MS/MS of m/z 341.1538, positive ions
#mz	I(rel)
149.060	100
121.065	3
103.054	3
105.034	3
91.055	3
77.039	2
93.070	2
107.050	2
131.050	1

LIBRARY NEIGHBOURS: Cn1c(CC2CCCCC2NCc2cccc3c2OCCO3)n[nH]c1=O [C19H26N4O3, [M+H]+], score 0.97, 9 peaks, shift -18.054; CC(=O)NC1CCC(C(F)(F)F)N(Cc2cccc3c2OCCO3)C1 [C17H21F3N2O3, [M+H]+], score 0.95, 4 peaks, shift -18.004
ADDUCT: [M+H]+
CANDIDATE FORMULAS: C16H24N2O4S (+2.5 ppm), C12H24N2O9 (-4.9 ppm), C16H21FN2O5 (+9.0 ppm); 59 CHNOPSFCl formulas within 10 ppm
FORMULA: C16H24N2O4S
RDBE: 6
SMILES: c12cccc(CNC3CCN(S(C)(=O)=O)CC3C)c1OCCO2
INSTRUMENT: Bruker timsTOF Pro 2
COLLISION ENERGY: 40 eV
CCS: 174.3
